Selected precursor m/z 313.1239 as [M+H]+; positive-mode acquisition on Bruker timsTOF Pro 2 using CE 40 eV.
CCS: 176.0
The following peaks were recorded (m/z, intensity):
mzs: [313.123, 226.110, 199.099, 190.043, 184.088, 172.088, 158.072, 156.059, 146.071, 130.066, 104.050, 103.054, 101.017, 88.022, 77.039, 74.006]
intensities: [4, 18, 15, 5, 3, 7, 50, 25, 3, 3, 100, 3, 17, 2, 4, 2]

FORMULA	C15H16N6S
SMILES	CCc1nsc(N2CCn3c(nnc3-c3ccccc3)C2)n1
